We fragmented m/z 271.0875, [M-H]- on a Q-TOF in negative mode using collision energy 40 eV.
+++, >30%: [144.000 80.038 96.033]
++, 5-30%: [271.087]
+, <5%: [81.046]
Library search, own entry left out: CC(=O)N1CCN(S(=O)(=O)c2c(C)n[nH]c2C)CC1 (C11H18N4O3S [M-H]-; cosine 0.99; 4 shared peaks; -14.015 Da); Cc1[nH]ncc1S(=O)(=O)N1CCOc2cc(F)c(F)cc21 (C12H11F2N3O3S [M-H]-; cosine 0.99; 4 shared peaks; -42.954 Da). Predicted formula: C10H16N4O3S. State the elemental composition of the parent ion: C10H15N4O3S-. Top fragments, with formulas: 144.000 C4H4N2O2S-; 96.033 C4H4N2O-; 81.046 C4H5N2-; 80.038 C4H4N2-. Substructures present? amide, sulfonamide, piperazine, pyrazole. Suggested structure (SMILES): CC(=O)N1CCN(S(=O)(=O)c2cn[nH]c2C)CC1.
